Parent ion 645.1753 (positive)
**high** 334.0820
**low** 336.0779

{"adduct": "[2M+Na]+", "formula": "C15H18ClNO4", "precursor_ion": "C30H36Cl2N2NaO8+", "instrument": "Bruker timsTOF Pro 2", "collision_energy": "20 eV", "ccs": "250.9"}
